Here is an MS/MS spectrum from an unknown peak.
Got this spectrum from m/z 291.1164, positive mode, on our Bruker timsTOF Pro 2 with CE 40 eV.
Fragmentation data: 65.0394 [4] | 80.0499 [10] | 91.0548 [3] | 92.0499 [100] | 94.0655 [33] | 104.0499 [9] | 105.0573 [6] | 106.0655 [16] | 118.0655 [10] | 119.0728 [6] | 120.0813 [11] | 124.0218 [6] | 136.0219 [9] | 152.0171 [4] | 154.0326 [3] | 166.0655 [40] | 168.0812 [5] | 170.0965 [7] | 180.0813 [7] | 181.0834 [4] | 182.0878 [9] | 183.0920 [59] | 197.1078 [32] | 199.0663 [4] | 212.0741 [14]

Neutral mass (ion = [M+H]+): 291.1164 - 1.0073 = 290.1091 Da.
10 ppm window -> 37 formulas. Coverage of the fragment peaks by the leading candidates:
C13H12F2N6 -0.1 ppm, 92%
C15H18N2O2S +0.8 ppm, 97%
C10H13F3N6O -4.0 ppm, 92%
C8H15FN8OS +6.1 ppm, 95%
Candidate C15H18N2O2S preferred (+0.8 ppm, RDBE 8); candidates such as C8H15FN8OS achieve the same coverage only with more heteroatom kinds.
MS2 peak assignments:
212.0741 C10H14NO2S+, loss of C5H5N
197.1078 C13H13N2+, loss of C2H6O2S
183.0920 C12H11N2+, loss of C3H8O2S
166.0655 C12H8N+, loss of C3H11NO2S
120.0813 C8H10N+, loss of C7H9NO2S
118.0655 C8H8N+, loss of C7H11NO2S
106.0655 C7H8N+, loss of C8H11NO2S
94.0655 C6H8N+, loss of C9H11NO2S
92.0499 C6H6N+, loss of C9H13NO2S
Cleavage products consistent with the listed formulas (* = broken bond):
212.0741 *CN(C)c1ccccc1S(=O)(=O)CC
197.1078 *c1ccccc1N(C)Cc1cccnc1
183.0920 *c1ccccc1N(*)Cc1cccnc1
120.0813 *CN(C)c1ccccc1*
Note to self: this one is CCS(=O)(=O)c1ccccc1N(C)Cc1cccnc1, C15H18N2O2S.
